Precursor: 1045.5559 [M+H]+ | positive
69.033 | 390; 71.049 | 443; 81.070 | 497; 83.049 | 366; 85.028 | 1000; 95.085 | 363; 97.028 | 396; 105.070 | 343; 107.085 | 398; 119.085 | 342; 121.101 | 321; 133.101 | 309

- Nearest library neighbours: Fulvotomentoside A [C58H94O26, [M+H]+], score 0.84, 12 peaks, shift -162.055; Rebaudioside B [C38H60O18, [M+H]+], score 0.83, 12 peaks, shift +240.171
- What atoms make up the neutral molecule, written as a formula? C52H84O21
- Which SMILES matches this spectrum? CC(C)=CC1CC(C)(O)C2C3CCC4C5(C)CCC(OC6OCC(O)C(OC7OC(CO)C(O)C(O)C7OC7OCC(O)C(O)C7O)C6OC6OC(C)C(O)C(O)C6O)C(C)(C)C5CCC4(C)C34COC2(C4)O1
- Identify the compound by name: Jujuboside B
- Most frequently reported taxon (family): Rhamnaceae
- Instrument: Orbitrap ID-X
- Energy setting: NCE 60
